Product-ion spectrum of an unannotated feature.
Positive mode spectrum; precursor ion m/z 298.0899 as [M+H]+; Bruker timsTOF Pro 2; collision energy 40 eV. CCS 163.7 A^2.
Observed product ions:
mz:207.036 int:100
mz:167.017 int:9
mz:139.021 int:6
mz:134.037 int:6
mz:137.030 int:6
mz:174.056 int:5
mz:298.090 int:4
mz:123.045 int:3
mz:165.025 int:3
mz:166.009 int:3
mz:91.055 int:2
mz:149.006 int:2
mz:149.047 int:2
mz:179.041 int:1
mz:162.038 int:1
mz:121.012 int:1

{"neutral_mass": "297.0823", "precursor_ion": "C17H16NO2S+", "fragments": "207.036 C10H9NO2S+", "formula": "C17H15NO2S", "rdbe": "11", "groups": "phenol; benzene ring; thiazole", "smiles": "Oc1ccc(-c2csc(CCc3ccccc3)n2)c(O)c1", "name": "4-[2-(2-phenylethyl)-1,3-thiazol-4-yl]benzene-1,3-diol"}
